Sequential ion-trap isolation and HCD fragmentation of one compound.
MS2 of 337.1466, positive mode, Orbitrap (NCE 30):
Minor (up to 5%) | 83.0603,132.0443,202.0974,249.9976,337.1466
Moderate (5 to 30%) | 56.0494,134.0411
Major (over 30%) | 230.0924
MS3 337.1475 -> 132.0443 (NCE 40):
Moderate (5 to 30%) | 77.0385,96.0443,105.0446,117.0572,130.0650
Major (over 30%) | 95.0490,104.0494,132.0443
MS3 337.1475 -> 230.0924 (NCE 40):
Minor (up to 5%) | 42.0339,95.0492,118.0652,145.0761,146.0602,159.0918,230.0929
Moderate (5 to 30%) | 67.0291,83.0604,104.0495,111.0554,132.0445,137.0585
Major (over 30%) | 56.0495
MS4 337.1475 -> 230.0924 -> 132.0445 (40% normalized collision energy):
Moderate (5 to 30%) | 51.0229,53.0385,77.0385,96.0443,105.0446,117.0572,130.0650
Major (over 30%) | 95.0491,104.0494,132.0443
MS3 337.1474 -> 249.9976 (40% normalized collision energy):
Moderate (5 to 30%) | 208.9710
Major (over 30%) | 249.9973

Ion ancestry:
C16H19F2N4O2+ -(C4H7F2N)-> C12H12N3O2+
- PRECURSOR_TYPE: [M+H]+
- Neutral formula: C16H18F2N4O2
- Give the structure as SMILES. Cc1c(NC(=O)N2CCC(F)(F)C2)c(=O)n(-c2ccccc2)n1C
